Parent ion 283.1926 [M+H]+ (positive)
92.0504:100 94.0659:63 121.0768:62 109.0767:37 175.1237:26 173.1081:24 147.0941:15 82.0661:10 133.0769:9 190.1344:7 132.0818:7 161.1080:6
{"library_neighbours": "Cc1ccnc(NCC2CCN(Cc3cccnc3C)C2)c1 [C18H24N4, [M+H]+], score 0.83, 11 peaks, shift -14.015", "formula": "C17H22N4", "smiles": "Cc1ccnc(NCC2CCN(Cc3cccnc3)C2)c1", "instrument": "Bruker timsTOF Pro 2", "collision_energy": "40 eV", "ccs": "164.2"}
